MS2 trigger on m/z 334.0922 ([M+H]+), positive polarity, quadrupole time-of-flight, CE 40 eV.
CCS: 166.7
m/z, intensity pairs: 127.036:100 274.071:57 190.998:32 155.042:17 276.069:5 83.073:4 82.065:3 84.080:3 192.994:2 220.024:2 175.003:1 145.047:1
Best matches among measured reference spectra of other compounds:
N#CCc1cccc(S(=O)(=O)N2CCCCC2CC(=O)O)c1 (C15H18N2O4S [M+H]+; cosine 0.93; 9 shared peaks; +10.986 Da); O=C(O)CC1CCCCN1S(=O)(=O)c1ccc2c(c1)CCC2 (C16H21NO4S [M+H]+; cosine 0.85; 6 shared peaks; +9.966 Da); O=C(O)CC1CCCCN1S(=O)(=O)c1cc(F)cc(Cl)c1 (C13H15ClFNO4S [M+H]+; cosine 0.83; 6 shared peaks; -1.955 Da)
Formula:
C14H17F2NO4S
Assigned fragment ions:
276.069 C14H14NO3S+; 274.071 C12H14F2NO2S+; 190.998 C7H5F2O2S+; 127.036 C7H5F2+; 83.073 C5H9N+
Connectivity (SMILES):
O=C(O)CC1CCCCN1S(=O)(=O)c1cccc(C(F)F)c1
